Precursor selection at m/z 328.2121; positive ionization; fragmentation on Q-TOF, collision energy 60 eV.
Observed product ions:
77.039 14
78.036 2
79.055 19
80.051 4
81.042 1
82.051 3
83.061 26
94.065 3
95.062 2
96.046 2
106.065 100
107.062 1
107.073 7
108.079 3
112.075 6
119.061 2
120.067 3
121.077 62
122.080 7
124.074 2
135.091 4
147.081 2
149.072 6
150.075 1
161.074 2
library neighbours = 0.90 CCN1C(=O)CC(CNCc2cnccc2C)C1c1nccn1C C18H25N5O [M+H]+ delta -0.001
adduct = [M+H]+
formula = C18H25N5O
rdbe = 9
groups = lactam, secondary amine, pyridine, imidazole
smiles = CCN1C(=O)CC(CNCc2cccnc2C)C1c1nccn1C
